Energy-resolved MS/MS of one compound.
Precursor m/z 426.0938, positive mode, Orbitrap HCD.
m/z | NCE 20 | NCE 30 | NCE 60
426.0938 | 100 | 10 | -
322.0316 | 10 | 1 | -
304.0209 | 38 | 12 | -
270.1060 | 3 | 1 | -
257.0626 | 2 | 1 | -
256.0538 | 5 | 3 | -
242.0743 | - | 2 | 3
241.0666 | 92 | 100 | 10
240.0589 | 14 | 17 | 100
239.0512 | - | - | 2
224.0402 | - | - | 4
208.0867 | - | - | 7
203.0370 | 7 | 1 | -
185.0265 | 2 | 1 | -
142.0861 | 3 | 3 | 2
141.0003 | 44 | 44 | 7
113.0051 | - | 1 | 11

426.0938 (C21H20N3O3S2+) dominates at low energy and 240.0589 (C13H10N3S+) at high energy.
{"adduct": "[M+H]+", "fragments": "304.0209 C13H10N3O2S2+; 240.0589 C13H10N3S+; 141.0003 C6H5O2S+; 113.0051 C5H5OS+", "formula": "C21H19N3O3S2", "smiles": "CCOc1ccccc1S(=O)(=O)Nc1cccc(-c2nc3cccnc3s2)c1C"}
